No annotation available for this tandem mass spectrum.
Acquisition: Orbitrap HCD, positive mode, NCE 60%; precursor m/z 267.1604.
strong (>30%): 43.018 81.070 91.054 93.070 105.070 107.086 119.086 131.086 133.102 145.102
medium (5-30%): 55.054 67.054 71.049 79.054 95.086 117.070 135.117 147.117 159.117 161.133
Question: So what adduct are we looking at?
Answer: [M+H]+
Question: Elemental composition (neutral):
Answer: C15H22O4
Question: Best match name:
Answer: Deoxyartemisinin
Question: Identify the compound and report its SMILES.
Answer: CC1CCC2C(C)C(=O)OC3OC4(C)CCC1C32O4
